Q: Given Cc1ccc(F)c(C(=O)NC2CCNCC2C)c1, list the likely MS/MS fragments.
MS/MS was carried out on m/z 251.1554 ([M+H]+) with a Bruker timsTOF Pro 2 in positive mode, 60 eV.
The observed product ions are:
tall, >30%: 83.030, 109.045 [C7H6F+], 137.040 [C8H6FO+]
medium, 5-30%: 89.039, 98.096 [C6H12N+]
short, <5%: 70.065 [C4H8N+], 82.065 [C5H8N+], 111.061 [C7H8F+]
CCS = 160.4
